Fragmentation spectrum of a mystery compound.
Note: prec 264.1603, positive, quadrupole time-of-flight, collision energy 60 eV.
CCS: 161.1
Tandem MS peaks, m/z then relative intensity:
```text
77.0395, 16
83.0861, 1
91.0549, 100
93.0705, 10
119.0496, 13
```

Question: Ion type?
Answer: [M+H]+
Question: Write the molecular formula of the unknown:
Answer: C15H21NO3
Question: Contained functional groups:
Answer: carboxylic acid, amide, benzene ring
Question: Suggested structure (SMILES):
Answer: Cc1cccc(C(=O)NC(C)(C)C(C)(C)C(=O)O)c1
Question: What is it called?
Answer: 2,2,3-trimethyl-3-[(3-methylphenyl)formamido]butanoic acid
